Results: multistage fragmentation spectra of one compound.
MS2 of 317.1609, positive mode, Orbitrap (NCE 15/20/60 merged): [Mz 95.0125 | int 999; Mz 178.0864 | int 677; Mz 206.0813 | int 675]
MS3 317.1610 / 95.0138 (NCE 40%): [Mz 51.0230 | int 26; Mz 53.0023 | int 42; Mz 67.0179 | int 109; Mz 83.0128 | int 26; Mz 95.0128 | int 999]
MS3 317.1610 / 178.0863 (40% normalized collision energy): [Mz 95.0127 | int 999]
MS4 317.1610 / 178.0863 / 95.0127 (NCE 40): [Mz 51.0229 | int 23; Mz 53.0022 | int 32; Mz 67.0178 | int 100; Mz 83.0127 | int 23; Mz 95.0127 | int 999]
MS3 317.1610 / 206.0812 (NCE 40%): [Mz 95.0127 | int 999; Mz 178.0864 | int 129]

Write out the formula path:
C16H21N4O3+, minus C6H9N3O gives C10H12NO2+, minus C5H9N gives C5H3O2+
C16H21N4O3+, minus C5H9N3 gives C11H12NO3+
- What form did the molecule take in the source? [M+H]+
- Composition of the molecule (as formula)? C16H20N4O3
- Please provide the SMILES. Cn1nccc1CNC(=O)C1CCCCN1C(=O)c1ccco1
